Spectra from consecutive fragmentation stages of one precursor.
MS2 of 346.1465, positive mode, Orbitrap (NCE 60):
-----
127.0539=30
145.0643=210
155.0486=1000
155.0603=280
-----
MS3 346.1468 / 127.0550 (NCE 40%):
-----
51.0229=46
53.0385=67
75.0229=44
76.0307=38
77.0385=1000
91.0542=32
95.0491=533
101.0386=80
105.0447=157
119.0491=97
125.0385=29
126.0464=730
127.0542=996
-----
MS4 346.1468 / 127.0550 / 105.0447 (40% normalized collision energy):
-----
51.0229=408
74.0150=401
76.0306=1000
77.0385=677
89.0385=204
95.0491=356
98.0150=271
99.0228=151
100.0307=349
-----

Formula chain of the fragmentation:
C19H24NO3S+, minus C9H17NO3S gives C10H7+
Adduct: [M+H]+
Formula: C19H23NO3S
Smiles: CC(C)(C)S(=O)(=O)C1CCN(C(=O)c2ccc3ccccc3c2)C1
